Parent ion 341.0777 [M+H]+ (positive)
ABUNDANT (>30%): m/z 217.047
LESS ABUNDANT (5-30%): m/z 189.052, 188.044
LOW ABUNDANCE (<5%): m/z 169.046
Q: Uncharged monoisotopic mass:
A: 340.0693
Q: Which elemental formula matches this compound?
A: C15H14F2N2O3S
Q: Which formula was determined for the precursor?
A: C15H15F2N2O3S+
Q: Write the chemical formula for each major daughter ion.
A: 217.047 C13H7F2O+, 189.052 C12H7F2+, 188.044 C12H6F2+
Q: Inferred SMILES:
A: NS(=O)(=O)CCNC(=O)c1ccc(-c2ccc(F)cc2)cc1F
Q: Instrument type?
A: Bruker timsTOF Pro 2
Q: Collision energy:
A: 40 eV
Q: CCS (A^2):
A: 177.9
